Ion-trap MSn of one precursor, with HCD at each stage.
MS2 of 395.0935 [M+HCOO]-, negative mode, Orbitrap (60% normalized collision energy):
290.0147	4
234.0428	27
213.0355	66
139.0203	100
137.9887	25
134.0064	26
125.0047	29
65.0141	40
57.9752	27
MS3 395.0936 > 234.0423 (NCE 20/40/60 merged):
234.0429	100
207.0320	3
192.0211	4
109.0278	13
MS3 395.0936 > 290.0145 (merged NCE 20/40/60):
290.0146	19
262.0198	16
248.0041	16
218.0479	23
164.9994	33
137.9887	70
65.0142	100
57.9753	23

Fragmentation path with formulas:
C17H20ClN4O3S- -(C4H11NO2)-> C13H9ClN3OS-
- What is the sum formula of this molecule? C16H19ClN4OS
- Structural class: Aryl thioethers
- Structure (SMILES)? CCCNC(=O)CSc1cc(NCc2ccc(Cl)cc2)ncn1
